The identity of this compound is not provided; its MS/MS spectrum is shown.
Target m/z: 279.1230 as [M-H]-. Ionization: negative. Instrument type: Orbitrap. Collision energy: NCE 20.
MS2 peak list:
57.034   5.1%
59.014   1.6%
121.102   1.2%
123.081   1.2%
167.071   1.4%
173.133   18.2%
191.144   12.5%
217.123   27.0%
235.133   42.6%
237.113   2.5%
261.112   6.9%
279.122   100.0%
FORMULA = C15H20O5
CLASS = Lipids and lipid-like molecules > Prenol lipids > Terpene lactones
SMILES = C=C1C(=O)OC2C1CCC(C)C1(CCC(=O)O1)C2(C)O
